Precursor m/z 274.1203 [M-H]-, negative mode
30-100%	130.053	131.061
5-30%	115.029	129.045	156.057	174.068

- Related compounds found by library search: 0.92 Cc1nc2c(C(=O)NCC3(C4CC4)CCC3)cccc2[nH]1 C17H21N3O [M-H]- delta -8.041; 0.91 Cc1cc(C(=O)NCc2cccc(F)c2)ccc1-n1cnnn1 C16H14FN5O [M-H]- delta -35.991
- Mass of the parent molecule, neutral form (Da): 275.1270
- Candidate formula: C14H17N3O3
- RDBE: 8
- Compound: N-[(1R,3R,4S)-3,4-dihydroxycyclopentyl]-2-methyl-1H-1,3-benzodiazole-4-carboxamide
- Translate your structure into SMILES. Cc1nc2c(C(=O)NC3CC(O)C(O)C3)cccc2[nH]1
- Which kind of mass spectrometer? Bruker timsTOF Pro 2
- Which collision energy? 60 eV
- CCS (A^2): 171.1
